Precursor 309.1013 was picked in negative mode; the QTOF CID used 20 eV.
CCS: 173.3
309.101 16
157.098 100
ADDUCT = [M-H]-
FORMULA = C15H19ClN2O3
FRAGMENTS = 157.098 C7H13N2O2-
GROUPS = carboxylic acid; amide; tertiary amine; benzene ring; piperazine; aryl chloride
NAME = 2-{4-[2-(2-chlorophenyl)acetyl]piperazin-1-yl}propanoic acid
SMILES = OC(=O)C(C)N1CCN(C(=O)Cc2ccccc2Cl)CC1
